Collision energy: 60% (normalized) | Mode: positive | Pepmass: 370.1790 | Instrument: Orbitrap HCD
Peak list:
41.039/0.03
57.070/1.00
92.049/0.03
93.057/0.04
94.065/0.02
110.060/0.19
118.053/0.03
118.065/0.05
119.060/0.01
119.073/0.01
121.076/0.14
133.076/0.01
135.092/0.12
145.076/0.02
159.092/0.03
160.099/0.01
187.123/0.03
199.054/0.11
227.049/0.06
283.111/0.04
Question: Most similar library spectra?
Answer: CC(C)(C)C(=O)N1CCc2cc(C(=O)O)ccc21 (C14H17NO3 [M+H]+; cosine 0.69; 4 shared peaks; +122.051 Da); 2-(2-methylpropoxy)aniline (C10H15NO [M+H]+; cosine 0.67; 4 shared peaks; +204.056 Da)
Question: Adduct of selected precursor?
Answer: [M+H]+
Question: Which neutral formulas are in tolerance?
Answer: C17H27N3O4S (-1.4 ppm), C10H21F6N7O (+1.5 ppm), C18H28NO5P (+3.3 ppm); 32 CHNOPSFCl formulas within 5 ppm
Question: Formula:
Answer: C17H27N3O4S
Question: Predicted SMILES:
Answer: c1ccnc(CN(CCS(=O)(=O)N2CCOCC2)C(=O)C(C)(C)C)c1
